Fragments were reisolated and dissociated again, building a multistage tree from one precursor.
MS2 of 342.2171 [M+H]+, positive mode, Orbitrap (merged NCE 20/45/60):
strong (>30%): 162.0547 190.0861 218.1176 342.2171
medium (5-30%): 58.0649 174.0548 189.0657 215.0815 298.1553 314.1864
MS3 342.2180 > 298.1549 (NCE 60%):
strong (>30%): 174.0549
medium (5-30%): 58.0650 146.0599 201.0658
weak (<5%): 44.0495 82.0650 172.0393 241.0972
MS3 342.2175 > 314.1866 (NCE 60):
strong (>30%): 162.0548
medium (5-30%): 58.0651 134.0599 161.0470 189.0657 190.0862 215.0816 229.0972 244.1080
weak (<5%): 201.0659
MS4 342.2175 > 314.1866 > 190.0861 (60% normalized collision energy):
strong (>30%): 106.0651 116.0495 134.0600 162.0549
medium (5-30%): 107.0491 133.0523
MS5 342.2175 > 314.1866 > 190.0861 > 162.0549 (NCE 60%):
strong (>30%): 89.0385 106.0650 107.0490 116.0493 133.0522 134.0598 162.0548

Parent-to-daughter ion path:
C20H28N3O2+ -(C3H8)-> C17H20N3O2+
C20H28N3O2+ -(C2H4)-> C18H24N3O2+ -(C7H12N2)-> C11H12NO2+ -(C2H4)-> C9H8NO2+
Question: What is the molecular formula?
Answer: C20H27N3O2
Question: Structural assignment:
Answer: CCOc1cc2nccc(N3CC4CN(C)CC4C3)c2cc1OCC
